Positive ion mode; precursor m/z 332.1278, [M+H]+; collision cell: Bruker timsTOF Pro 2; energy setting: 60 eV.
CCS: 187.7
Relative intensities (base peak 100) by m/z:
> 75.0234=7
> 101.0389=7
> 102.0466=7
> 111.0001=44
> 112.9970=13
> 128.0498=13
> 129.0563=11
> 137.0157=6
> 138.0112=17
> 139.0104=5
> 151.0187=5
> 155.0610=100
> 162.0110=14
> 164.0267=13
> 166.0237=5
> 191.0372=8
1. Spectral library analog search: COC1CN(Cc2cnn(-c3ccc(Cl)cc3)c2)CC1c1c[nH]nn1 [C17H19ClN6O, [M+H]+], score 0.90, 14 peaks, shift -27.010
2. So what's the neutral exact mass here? 331.1200
3. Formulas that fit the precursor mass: C16H18ClN5O (+1.6 ppm), C8H16F3N7O4 (-3.2 ppm), C17H13N7O (+7.1 ppm); 60 CHNOPSFCl formulas within 10 ppm
4. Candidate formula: C16H18ClN5O
5. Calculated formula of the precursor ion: C16H19ClN5O+
6. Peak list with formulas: 191.0372 C10H8ClN2+; 162.0110 C9H5ClN+; 155.0610 C10H7N2+; 128.0498 C9H6N+; 111.0001 C6H4Cl+
7. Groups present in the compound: benzene ring; pyrazole; aryl chloride
8. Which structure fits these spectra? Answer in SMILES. n1(-c2ccc(Cl)cc2)cc(CNc2nnc(CCCC)o2)cn1
